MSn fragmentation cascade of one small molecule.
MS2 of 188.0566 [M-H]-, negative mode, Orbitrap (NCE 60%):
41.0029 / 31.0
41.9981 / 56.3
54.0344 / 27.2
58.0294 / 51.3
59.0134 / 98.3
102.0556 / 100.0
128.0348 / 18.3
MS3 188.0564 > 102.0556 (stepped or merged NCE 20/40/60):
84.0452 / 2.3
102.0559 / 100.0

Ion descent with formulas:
C7H10NO5- -(C3H2O3)-> C4H8NO2-
Give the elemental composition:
C7H11NO5
What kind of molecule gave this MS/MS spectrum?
Amino acids, peptides, and analogues
Identified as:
N-Acetyl-L-glutamic acid
Structure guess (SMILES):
OC(=O)C(CCC(=O)O)NC(C)=O
Organisms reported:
Homo sapiens, Phaseolus vulgaris and 1 more
